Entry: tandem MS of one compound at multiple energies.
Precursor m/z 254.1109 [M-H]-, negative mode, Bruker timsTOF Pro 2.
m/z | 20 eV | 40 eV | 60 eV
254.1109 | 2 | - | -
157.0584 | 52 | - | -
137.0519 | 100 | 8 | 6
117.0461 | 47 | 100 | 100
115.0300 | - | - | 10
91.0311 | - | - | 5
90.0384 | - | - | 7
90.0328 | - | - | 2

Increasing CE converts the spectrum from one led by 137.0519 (C7H6FN2-) to one led by 117.0461 (C7H5N2-).
{"formula": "C12H15F2N3O", "smiles": "Cc1cc(NC(=O)NC2CC2C)cnc1C(F)F"}
